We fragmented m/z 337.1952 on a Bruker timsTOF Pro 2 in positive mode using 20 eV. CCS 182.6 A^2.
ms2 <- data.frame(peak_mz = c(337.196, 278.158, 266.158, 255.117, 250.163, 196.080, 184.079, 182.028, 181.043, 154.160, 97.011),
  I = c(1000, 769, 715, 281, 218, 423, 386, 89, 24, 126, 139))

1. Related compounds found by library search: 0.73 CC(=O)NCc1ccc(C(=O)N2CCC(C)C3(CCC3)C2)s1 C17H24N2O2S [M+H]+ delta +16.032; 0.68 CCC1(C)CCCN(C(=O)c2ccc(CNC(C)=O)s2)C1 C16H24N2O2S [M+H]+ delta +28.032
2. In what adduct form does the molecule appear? [M+H]+
3. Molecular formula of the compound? C18H28N2O2S
4. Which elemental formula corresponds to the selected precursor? C18H29N2O2S+
5. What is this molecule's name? N-cyclohexyl-5-(acetamidomethyl)-N-(2-methylpropyl)thiophene-2-carboxamide
6. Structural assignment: CC(=O)NCc1ccc(C(=O)N(CC(C)C)C2CCCCC2)s1
